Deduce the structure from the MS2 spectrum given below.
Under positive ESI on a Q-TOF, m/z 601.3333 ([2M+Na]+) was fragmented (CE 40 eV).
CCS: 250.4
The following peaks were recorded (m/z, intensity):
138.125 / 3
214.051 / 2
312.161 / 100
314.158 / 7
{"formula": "C14H27NO3S", "groups": "amide, sulfone", "smiles": "CCC(CC)(CC)NC(=O)CS(=O)(=O)C1CCCC1", "name": "2-(cyclopentanesulfonyl)-N-(3-ethylpentan-3-yl)acetamide"}
